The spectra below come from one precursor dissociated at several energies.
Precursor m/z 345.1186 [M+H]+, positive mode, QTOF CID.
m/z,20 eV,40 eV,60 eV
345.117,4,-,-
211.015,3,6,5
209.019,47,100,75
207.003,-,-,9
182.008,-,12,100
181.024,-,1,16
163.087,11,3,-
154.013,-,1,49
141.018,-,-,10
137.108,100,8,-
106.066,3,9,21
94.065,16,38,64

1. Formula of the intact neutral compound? C17H17FN4OS
2. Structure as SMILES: Cc1c(F)ccc2sc(NC(=O)N(C)CCc3ccccn3)nc12
3. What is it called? 3-(5-fluoro-4-methyl-1,3-benzothiazol-2-yl)-1-methyl-1-[2-(pyridin-2-yl)ethyl]urea
